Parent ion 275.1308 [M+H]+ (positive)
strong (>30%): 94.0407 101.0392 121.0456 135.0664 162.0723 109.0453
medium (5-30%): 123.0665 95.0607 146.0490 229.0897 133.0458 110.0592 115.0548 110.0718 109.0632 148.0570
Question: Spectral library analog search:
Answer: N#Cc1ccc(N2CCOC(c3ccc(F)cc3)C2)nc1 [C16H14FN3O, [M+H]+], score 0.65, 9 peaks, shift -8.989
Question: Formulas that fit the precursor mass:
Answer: C14H15FN4O (+1.9 ppm), C11H16F2N4O2 (-2.2 ppm), C7H12F2N10 (+7.6 ppm), C10H21ClF2N2O2 (-8.9 ppm); 21 CHNOPSFCl formulas within 10 ppm
Question: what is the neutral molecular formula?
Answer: C14H15FN4O
Question: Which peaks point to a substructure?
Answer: 109.0453 = fluorobenzyl
Question: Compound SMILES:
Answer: Nc1nccc(N2CCOC(c3ccc(F)cc3)C2)n1
Question: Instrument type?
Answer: Bruker timsTOF Pro 2
Question: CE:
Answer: 60 eV
